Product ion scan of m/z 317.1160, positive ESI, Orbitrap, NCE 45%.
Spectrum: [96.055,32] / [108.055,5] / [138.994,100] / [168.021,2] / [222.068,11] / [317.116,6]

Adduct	[M+H]+
Formula	C16H17ClN4O
Smiles	O=C(c1ccccc1Cl)N1CCC(Nc2ccncn2)CC1
